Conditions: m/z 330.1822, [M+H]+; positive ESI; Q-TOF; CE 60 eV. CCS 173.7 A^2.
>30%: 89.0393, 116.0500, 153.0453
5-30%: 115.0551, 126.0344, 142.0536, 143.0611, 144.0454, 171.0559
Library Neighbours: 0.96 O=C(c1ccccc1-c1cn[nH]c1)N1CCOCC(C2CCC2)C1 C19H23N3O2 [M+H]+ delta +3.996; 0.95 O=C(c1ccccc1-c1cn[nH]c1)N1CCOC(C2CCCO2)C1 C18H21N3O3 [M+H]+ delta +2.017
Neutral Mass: 329.1739
Candidate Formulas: C18H23N3O3 (+3.0 ppm), C15H27ClF3NO (+4.9 ppm), C13H29FNO5P (-5.5 ppm); 34 CHNOPSFCl formulas within 10 ppm
Formula: C18H23N3O3
Name: 2-[(propan-2-yloxy)methyl]-4-[2-(1H-pyrazol-4-yl)benzoyl]morpholine
Smiles: CC(C)OCC1CN(C(=O)c2ccccc2-c2cn[nH]c2)CCO1
